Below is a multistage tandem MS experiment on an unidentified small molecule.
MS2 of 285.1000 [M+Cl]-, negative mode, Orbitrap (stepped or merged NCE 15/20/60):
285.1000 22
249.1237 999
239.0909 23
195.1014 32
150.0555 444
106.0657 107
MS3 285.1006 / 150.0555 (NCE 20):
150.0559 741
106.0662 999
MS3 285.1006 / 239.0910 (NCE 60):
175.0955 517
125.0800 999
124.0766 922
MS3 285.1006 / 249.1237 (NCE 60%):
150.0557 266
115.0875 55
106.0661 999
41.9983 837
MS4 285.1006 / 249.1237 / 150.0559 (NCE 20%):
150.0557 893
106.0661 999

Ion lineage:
C13H18ClN2O3-, minus C5H10ClNO gives C8H8NO2-
C13H18ClN2O3-, minus ClH gives C13H17N2O3-, minus C5H9NO gives C8H8NO2-
{"formula": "C13H18N2O3", "smiles": "Cc1ccc(C(=O)O)cc1NC(=O)NC(C)(C)C", "name": "3-[(tert-butylcarbamoyl)amino]-4-methylbenzoic acid"}
